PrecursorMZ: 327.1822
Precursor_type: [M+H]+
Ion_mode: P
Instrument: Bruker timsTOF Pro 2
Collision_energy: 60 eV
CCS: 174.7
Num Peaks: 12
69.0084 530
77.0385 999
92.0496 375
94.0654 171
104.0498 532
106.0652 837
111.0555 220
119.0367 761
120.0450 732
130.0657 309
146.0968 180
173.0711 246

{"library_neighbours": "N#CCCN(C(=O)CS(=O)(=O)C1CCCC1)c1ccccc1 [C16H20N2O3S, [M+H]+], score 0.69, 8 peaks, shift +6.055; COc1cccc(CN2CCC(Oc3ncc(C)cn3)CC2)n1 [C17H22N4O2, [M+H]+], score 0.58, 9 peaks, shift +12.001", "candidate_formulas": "C18H22N4O2 (+2.0 ppm), C17H26O6 (+6.1 ppm), C11H27N4O5P (+9.2 ppm), C15H23F5N2 (-9.9 ppm); 33 CHNOPSFCl formulas within 10 ppm", "formula": "C18H22N4O2", "precursor_ion": "C18H23N4O2+", "diagnostic_ions": "77.0385 = phenyl", "smiles": "CC(C)c1noc(CCCC(=O)N(CCC#N)c2ccccc2)n1", "name": "N-(2-cyanoethyl)-N-phenyl-4-[3-(propan-2-yl)-1,2,4-oxadiazol-5-yl]butanamide"}
